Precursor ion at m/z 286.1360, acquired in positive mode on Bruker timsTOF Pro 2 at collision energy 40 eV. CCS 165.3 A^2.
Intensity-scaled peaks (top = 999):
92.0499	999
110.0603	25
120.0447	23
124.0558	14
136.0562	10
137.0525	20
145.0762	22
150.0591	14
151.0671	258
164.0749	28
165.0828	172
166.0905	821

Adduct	[M+H]+
Neutral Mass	285.1277
Formula	C16H16FN3O
Rdbe	10
Smiles	Cc1cccc(C(=O)N2CCN(C)c3cc(F)ccc32)n1
Name	6-fluoro-4-methyl-1-(6-methylpyridine-2-carbonyl)-1,2,3,4-tetrahydroquinoxaline
